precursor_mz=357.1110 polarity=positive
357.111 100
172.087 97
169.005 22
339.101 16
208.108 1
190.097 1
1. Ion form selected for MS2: [M+H]+
2. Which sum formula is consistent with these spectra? C18H17ClN4O2
3. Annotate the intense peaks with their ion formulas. 339.101 C18H16ClN4O+, 172.087 C10H10N3+, 169.005 C8H6ClO2+
4. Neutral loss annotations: H2O (water) to 339.101
5. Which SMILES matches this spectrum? COc1cc(Cl)cc(C(=O)NCCc2nc(-c3ccccc3)n[nH]2)c1
6. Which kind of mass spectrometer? Orbitrap ID-X
7. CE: 20% (normalized)
